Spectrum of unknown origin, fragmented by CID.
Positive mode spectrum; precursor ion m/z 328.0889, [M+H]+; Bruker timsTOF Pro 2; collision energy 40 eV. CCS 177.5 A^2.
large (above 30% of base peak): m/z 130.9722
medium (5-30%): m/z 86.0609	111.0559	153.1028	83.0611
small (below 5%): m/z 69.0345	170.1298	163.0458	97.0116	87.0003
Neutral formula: C14H18ClN3O2S. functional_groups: amide, thiophene, aryl chloride. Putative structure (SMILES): CC(C)c1noc(CCCNC(=O)Cc2ccc(Cl)s2)n1.
